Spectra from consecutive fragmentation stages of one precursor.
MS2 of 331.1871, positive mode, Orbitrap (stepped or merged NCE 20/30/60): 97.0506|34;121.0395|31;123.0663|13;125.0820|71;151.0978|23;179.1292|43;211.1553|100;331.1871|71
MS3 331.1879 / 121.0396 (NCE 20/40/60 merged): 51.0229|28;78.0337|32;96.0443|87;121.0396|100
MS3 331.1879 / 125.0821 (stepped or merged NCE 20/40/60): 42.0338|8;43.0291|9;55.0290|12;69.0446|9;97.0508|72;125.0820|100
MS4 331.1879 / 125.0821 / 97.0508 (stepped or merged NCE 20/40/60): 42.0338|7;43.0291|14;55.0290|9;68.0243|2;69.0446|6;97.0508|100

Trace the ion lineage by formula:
C16H23N6O2+, minus C10H18N4O gives C6H5N2O+
C16H23N6O2+, minus C11H14N2O2 gives C5H9N4+, minus C2H4 gives C3H5N4+
{"adduct": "[M+H]+", "formula": "C16H22N6O2", "smiles": "C(=O)(Nc1ccccn1)c1nnc(N2CCC(OC)CC2)n1CC"}
